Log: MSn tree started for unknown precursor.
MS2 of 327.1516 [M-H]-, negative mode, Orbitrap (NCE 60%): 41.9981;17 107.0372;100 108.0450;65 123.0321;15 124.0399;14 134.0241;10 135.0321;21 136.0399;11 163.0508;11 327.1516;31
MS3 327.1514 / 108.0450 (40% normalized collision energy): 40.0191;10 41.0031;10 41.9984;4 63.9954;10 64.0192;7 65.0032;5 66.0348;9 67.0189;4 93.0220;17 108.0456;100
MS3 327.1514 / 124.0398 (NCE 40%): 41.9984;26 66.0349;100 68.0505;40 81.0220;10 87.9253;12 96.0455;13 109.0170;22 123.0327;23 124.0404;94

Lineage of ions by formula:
C19H20FN2O2-, minus C13H14FNO gives C6H6NO-
C19H20FN2O2-, minus C13H14FN gives C6H6NO2-
1. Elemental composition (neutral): C19H21FN2O2
2. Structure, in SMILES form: Cc1cc(=O)[nH]cc1C(=O)N1CCCC(c2ccc(F)cc2)CC1
